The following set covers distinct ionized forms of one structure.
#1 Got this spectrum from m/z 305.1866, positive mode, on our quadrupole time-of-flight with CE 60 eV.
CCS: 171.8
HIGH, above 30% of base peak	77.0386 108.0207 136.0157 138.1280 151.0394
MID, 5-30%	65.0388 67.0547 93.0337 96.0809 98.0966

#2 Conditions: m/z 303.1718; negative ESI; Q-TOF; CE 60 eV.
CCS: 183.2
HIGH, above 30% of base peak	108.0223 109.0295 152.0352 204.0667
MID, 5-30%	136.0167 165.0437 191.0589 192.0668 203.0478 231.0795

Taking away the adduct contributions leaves 304.1793 from 305.1866 as [M+H]+; 304.1791 from 303.1718 as [M-H]-.
MolecularFormula: C17H24N2O3
Assigned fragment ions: from the [M+H]+ precursor, 151.0394 C8H7O3+; 138.1280 C9H16N+; 136.0157 C7H4O3+; 108.0207 C6H4O2+; 77.0386 C6H5+
Connectivity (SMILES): COc1cccc(C(=O)NCC2CCN(C3CC3)CC2)c1O
State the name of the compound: N-[(1-cyclopropylpiperidin-4-yl)methyl]-2-hydroxy-3-methoxybenzamide
